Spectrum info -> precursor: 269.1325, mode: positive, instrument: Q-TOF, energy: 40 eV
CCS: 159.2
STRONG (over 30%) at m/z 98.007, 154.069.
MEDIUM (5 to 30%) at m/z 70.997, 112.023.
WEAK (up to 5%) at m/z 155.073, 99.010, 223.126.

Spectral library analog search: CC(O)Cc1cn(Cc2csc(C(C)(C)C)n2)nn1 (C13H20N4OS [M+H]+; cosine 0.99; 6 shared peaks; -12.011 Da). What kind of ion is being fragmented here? [M+H]+. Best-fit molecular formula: C13H20N2O2S. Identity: (2R)-1-[(2-tert-butyl-1,3-thiazol-4-yl)methyl]pyrrolidine-2-carboxylic acid. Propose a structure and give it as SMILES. CC(C)(C)c1nc(CN2CCCC2C(=O)O)cs1.
